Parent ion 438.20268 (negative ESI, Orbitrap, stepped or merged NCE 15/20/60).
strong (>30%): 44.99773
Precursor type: [M+HCOO]-. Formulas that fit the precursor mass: C23H27N3O3 (-1.9 ppm), C16H24FN9O2 (+2.0 ppm), C14H29FN7O3P (-2.2 ppm), C13H28ClF4N7 (+3.5 ppm); 31 CHNOPSFCl formulas within 5 ppm. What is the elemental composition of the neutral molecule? C23H27N3O3. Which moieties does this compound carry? alcohol; methoxy; secondary amine; benzene ring; imidazole. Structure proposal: COc1ccccc1Oc1ccc(CNC2CC(Cn3ccnc3)CC2O)cc1.
